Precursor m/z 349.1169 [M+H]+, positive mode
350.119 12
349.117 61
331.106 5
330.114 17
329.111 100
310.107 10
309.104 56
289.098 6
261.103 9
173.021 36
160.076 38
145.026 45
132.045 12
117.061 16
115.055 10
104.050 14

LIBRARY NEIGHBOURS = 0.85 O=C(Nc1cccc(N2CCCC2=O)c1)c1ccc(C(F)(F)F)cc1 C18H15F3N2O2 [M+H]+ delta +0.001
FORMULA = C18H15F3N2O2
NAME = N-[3-(2-oxopyrrolidin-1-yl)phenyl]-2-(trifluoromethyl)benzamide
SMILES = O=C(Nc1cccc(N2CCCC2=O)c1)c1ccccc1C(F)(F)F
INSTRUMENT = Bruker timsTOF Pro 2
COLLISION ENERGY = stepped 20/40/60 eV
CCS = 177.5
